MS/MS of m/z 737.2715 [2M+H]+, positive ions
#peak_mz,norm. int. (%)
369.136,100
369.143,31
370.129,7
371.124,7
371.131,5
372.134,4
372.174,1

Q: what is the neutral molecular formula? C19H20N4O2S
MS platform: Bruker timsTOF Pro 2
Collision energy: 20 eV
CCS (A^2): 269.0
